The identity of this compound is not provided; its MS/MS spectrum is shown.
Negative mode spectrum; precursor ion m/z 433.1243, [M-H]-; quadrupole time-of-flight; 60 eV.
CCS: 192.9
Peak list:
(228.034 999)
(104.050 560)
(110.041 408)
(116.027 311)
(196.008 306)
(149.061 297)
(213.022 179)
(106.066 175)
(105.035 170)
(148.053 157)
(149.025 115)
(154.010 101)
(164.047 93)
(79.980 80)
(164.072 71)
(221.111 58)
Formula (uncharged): C21H23FN2O5S. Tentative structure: COC(=O)Cc1ccc(S(=O)(=O)N2CCC(C(=O)Nc3ccc(F)cc3)CC2)cc1.
